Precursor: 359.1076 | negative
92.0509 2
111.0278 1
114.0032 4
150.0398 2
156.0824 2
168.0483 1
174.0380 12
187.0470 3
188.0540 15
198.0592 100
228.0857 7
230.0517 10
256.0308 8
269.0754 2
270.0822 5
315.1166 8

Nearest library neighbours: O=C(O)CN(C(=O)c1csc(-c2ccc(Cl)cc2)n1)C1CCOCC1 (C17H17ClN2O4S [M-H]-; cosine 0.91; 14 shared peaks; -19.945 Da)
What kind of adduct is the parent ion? [M-H]-
Possible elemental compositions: C16H14F2N6O2 (+0.7 ppm), C18H20N2O4S (+1.4 ppm), C17H25ClO4S (-3.7 ppm), C11H14F6N6O (+4.3 ppm); 108 CHNOPSFCl formulas within 10 ppm
What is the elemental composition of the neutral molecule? C18H20N2O4S
Q: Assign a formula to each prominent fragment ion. 315.1166 C17H19N2O2S-; 256.0308 C13H8N2O2S-; 174.0380 C10H8NS-; 114.0032 C4H4NOS-
What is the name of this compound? 2-{1-[2-(4-methylphenyl)-1,3-thiazol-4-yl]-N-(oxan-4-yl)formamido}acetic acid
Structure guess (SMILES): Cc1ccc(-c2nc(C(=O)N(CC(=O)O)C3CCOCC3)cs2)cc1
MS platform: Bruker timsTOF Pro 2
CE: 40 eV
Collision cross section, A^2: 196.4
